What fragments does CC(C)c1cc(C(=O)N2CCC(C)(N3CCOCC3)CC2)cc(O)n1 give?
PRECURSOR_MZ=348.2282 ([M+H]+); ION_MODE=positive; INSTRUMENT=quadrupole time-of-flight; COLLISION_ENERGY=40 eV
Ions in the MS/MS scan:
79.054  2 "C6H7+", 81.070  6 "C6H9+", 88.076  12 "C4H10NO+", 93.070  3 "C7H9+", 100.076  4 "C5H10NO+", 136.076  13 "C8H10NO+", 138.092  3 "C8H12NO+", 151.051  9 "C7H7N2O2+", 164.071  100 "C9H10NO2+", 181.098  14 "C9H13N2O2+", 193.098  24 "C10H13N2O2+", 205.098  13 "C11H13N2O2+", 261.161  44 "C15H21N2O2+"
